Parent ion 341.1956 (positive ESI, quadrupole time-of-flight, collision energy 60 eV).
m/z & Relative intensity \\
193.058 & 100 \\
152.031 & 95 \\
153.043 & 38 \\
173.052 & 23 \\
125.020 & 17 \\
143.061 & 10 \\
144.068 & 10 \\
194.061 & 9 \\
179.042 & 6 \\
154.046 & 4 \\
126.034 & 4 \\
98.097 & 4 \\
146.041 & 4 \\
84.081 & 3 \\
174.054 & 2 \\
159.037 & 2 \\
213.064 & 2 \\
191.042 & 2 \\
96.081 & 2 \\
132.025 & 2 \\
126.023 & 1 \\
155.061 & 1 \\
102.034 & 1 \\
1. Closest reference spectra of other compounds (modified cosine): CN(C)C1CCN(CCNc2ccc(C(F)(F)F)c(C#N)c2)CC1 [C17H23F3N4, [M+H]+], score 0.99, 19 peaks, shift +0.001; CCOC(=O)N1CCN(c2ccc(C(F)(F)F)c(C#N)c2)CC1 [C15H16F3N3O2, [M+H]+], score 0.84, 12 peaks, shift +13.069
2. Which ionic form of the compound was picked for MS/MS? [M+H]+
3. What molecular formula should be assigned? C17H23F3N4
4. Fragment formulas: 193.058 C10H7F2N2+, 173.052 C10H6FN2+, 153.043 C10H5N2+, 152.031 C8H4F2N+, 125.020 C7H3F2+
5. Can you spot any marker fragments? 84.081 = tetrahydropyridinium (piperidine type)
6. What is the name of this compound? 3-({2-[4-(dimethylamino)piperidin-1-yl]ethyl}amino)-4-(trifluoromethyl)benzonitrile
7. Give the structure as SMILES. CN(C)C1CCN(CCNc2cc(C#N)ccc2C(F)(F)F)CC1
